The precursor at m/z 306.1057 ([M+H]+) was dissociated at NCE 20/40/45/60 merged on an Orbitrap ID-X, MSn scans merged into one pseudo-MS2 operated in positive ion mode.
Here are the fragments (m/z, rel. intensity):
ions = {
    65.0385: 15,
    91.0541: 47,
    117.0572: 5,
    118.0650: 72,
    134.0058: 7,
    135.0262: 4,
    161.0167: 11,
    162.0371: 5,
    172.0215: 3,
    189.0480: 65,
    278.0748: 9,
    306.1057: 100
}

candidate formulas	C10H11N9O3 (-0.2 ppm), C10H16F5N3S (-0.3 ppm), C18H15N3S (-0.8 ppm), C15H16FN3OS (-4.5 ppm); 23 CHNOPSFCl formulas within 5 ppm
formula	C18H15N3S
smiles	N#Cc1c(N=Cc2c[nH]c3ccccc23)sc2c1CCCC2
